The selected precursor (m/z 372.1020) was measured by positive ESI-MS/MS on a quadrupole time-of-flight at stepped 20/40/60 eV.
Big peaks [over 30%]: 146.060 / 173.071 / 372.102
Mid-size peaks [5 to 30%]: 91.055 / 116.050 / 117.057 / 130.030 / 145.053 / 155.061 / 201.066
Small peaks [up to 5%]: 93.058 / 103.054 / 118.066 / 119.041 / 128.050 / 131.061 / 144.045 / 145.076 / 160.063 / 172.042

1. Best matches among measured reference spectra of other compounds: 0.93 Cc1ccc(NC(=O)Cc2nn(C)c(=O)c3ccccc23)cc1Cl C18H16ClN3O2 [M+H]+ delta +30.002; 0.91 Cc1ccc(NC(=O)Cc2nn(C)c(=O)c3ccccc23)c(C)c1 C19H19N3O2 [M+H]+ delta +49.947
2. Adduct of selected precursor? [M+H]+
3. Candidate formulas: C18H17N3O4S (+2.0 ppm), C10H21F3NO8P (-2.6 ppm), C14H23ClFNO5S (-6.0 ppm), C23H17NO2S (-8.8 ppm), C10H18FN5O7S (+9.8 ppm); 123 CHNOPSFCl formulas within 10 ppm
4. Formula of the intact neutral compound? C18H17N3O4S
5. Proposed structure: Cn1nc(CC(=O)Nc2ccc(S(C)(=O)=O)cc2)c2ccccc2c1=O
